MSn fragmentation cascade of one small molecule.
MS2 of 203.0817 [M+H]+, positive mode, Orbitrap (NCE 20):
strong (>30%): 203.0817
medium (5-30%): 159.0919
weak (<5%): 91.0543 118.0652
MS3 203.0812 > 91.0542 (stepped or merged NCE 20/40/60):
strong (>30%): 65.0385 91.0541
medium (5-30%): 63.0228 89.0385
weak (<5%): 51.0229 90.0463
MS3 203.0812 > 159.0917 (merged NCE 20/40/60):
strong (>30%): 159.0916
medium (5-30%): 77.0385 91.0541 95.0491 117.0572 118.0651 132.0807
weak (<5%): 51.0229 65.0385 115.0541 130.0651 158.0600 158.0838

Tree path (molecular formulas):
C11H11N2O2+ -(CO2)-> C10H11N2+
1. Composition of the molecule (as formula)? C11H10N2O2
2. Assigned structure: Cc1c(C(=O)O)cnn1-c1ccccc1
